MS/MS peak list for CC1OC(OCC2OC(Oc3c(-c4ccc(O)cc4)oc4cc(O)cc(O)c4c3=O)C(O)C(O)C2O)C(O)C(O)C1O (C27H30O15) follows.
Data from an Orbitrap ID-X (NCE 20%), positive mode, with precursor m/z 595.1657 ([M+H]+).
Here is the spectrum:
strong (>30%): 287.0553 [C15H11O6+]
medium (5-30%): 85.0280 [C4H5O2+] 129.0543 [C6H9O3+]
weak (<5%): 71.0488 [C4H7O+] 449.1081 [C21H21O11+]
